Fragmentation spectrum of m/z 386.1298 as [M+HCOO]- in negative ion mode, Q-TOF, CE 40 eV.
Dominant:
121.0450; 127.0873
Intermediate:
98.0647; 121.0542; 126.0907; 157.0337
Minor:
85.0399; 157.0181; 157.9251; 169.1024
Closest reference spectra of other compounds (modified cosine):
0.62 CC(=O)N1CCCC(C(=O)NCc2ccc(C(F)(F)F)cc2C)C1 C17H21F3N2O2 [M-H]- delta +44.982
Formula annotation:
C16H21ClFN3O2
Which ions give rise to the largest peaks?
127.0873 C6H11N2O-, 126.0907 C7H12NO-, 121.0450 C8H6F-, 85.0399 C3H5N2O-
Any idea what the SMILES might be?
CC(NCC(=O)N1CCCC(C(N)=O)C1)c1ccc(F)c(Cl)c1
